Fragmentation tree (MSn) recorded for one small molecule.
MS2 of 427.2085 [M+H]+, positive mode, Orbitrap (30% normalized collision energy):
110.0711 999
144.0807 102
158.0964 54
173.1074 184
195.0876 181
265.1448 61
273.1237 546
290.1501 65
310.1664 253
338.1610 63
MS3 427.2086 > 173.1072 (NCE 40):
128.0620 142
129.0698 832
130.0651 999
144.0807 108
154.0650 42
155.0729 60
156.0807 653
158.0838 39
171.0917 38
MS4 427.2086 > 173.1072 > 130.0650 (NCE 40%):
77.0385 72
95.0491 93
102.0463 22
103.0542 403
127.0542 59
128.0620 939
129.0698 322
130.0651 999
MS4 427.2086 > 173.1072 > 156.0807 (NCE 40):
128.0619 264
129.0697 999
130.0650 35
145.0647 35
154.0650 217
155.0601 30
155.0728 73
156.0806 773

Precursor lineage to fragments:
C21H27N6O4+ -(C10H14N4O4)-> C11H13N2+ -(C2H5N)-> C9H8N+
C21H27N6O4+ -(C10H14N4O4)-> C11H13N2+ -(H3N)-> C11H10N+
Determine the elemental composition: C21H26N6O4. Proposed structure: Cc1[nH]c2ccccc2c1CC(NC(=O)C(N)Cc1cnc[nH]1)C(=O)NC(C)C(=O)O. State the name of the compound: His-[D-2-ME-Trp]-Ala.
